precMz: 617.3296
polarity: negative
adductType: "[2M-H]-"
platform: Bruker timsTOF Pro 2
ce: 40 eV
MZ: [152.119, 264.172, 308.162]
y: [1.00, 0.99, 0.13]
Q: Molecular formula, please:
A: C15H23N3O4
Q: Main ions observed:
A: 308.162 C15H22N3O4-; 264.172 C14H22N3O2-; 152.119 C8H14N3-
Q: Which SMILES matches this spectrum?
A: OC(=O)C1(C(=O)Nc2cc(C(C)(C)C)nn2C)CCOCC1
Q: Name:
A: 4-[(3-tert-butyl-1-methyl-1H-pyrazol-5-yl)carbamoyl]oxane-4-carboxylic acid
